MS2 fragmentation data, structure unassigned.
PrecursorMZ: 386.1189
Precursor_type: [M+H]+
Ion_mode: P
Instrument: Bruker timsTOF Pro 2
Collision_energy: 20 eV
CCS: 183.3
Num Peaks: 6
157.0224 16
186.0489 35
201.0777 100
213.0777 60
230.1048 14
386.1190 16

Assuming [M+H]+, what neutral mass results? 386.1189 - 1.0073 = 385.1116 Da.
131 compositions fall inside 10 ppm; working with C19H17ClFN5O (+2.7 ppm; RDBE 13).
Identify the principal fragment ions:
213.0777 C11H9N4O+, loss of C8H9ClFN
201.0777 C10H9N4O+, loss of C9H9ClFN
186.0489 C9H10ClFN+, loss of C10H8N4O
157.0224 C8H7ClF+, loss of C11H11N5O
Fragmentation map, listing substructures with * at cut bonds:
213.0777 *Cc1nnc2n(C)c(=O)c3ccccc3n12
201.0777 *c1nnc2n(C)c(=O)c3ccccc3n12
186.0489 *CNC(C)c1c(F)cccc1Cl
157.0224 *C(C)c1c(F)cccc1Cl
Everything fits c1ccc2c(c1)c(=O)n(C)c1nnc(CNC(C)c3c(F)cccc3Cl)n21, a C19H17ClFN5O molecule.
